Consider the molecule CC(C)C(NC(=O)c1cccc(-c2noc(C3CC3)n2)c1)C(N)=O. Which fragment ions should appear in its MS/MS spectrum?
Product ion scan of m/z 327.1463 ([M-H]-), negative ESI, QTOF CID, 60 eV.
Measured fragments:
```
(98.0117, 9) "C3H2N2O2-"
(109.0414, 100) "C5H5N2O-"
(116.0388, 25) "C7H4N2-"
(117.0468, 7) "C7H5N2-"
(142.0413, 60) "C8H4N3-"
(170.0349, 5)
(171.0430, 25)
(172.0513, 13) "C9H6N3O-"
(199.0367, 2)
(200.0818, 6)
(215.0574, 2) "C10H7N4O2-"
```
CCS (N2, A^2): 188.3
